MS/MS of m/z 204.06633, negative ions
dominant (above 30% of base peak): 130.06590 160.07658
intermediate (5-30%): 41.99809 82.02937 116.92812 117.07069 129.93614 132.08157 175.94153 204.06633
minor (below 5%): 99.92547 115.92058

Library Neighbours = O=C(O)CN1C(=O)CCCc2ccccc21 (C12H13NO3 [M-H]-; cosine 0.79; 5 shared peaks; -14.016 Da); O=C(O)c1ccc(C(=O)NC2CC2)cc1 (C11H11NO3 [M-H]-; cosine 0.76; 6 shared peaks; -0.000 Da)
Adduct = [M-H]-
Formula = C11H11NO3
Fragments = 160.07658 C10H10NO-; 132.08157 C9H10N-; 130.06590 C9H8N-; 82.02937 C4H4NO-; 41.99809 CNO-
Class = Organic acids and derivatives > Carboxylic acids and derivatives > Amino acids, peptides, and analogues
Groups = carboxylic acid, amide, benzene ring
Smiles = O=C(O)CNC(=O)C=Cc1ccccc1
Name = Cinnamoylglycine
Instrument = Orbitrap ID-X
Collision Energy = 20% (normalized)
